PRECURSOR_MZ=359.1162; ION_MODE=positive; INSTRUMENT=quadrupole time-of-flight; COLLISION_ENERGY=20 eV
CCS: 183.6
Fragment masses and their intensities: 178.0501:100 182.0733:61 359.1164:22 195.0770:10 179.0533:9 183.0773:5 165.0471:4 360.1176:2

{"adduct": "[M+H]+", "formula": "C19H19ClN2O3", "fragments": "195.0770 C9H11N2O3+; 182.0733 C10H13ClN+; 178.0501 C9H8NO3+; 165.0471 C10H10Cl+", "smiles": "CC(=O)Nc1ccc(O)c(C(=O)NCC2(c3cccc(Cl)c3)CC2)c1"}
